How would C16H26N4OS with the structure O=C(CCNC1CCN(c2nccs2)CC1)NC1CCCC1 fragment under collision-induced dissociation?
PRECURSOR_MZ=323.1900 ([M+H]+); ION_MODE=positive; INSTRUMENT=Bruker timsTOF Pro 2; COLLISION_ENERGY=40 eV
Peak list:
1) 70.066=8
2) 86.007=2
3) 113.018=100
4) 127.033=42
5) 128.108=6
6) 139.034=19
7) 155.065=5
8) 167.065=56
9) 196.091=10
CCS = 178.9
